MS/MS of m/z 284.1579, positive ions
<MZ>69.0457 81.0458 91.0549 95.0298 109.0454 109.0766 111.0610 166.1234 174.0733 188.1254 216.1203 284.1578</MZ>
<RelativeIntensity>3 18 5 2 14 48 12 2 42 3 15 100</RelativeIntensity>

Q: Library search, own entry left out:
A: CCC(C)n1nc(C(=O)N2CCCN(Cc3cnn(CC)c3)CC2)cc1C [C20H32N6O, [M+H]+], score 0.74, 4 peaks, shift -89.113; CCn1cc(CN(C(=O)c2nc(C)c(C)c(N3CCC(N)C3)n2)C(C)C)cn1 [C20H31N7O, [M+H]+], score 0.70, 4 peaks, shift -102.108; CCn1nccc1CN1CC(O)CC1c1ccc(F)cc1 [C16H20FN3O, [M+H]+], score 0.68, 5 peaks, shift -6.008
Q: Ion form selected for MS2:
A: [M+H]+
Q: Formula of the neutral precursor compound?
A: C14H19F2N3O
Q: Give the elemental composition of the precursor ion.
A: C14H20F2N3O+
Q: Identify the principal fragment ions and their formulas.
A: 216.1203 C11H16F2NO+; 174.0733 C8H10F2NO+; 109.0766 C6H9N2+
Q: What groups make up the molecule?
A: amide; piperidine; pyrazole
Q: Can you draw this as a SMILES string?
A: CCC(C(=O)N1CCC2(CC1)CC2(F)F)n1cccn1
Q: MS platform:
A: Bruker timsTOF Pro 2
Q: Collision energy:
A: stepped 20/40/60 eV
Q: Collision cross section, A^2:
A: 161.7
